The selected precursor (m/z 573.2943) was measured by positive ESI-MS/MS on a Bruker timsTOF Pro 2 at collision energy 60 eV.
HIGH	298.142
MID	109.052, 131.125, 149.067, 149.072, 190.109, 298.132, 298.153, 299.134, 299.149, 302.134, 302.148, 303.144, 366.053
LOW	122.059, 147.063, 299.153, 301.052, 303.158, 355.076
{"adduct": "[2M+Na]+", "formula": "C16H21NO3", "fragments": "298.142 C16H21NNaO3+, 122.059 C7H8NO+", "groups": "amide; benzene ring", "smiles": "CN(CC1CCCOC1)C(=O)C1COc2ccccc21", "name": "N-methyl-N-[(oxan-3-yl)methyl]-2,3-dihydro-1-benzofuran-3-carboxamide"}
